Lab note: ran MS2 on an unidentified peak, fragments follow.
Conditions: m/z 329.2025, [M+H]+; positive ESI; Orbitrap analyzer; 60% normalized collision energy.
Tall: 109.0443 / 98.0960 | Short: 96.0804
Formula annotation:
C20H25FN2O
SMILES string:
C1CC(CNCc2ccccc2OCc2ccccc2F)CCN1
